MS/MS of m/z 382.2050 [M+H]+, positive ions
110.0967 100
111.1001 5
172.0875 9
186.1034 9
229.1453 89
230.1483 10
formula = C21H24FN5O
smiles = C(=O)(Nc1ccc(C)cc1F)C(C)N1CCC(c2nnc3ccccn23)CC1
name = N-(2-fluoro-4-methylphenyl)-2-(4-{[1,2,4]triazolo[4,3-a]pyridin-3-yl}piperidin-1-yl)propanamide
instrument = Bruker timsTOF Pro 2
collision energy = 40 eV
ccs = 194.9
